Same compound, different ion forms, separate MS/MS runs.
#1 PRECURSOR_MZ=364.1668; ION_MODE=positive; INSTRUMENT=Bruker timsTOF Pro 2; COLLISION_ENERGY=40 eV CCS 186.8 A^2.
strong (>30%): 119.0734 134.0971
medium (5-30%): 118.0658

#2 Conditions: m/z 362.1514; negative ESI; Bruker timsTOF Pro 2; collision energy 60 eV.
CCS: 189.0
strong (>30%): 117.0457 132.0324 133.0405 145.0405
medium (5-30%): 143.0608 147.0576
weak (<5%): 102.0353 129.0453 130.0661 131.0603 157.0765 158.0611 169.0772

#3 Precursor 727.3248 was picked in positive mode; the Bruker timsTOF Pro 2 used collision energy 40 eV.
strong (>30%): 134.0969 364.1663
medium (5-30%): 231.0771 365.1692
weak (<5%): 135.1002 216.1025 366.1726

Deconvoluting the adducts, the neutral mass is 363.1595 from 364.1668 as [M+H]+; 363.1587 from 362.1514 as [M-H]-; 363.1588 from 727.3248 as [2M+H]+.
- Molecular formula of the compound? C21H21N3O3
- Annotated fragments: from the [2M+H]+ precursor, 364.1663 C21H22N3O3+, 231.0771 C12H11N2O3+, 216.1025 C13H14NO2+, 134.0969 C9H12N+
- Top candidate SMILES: CCc1ccccc1N1CC(C(=O)N2CC(=O)Nc3ccccc32)CC1=O
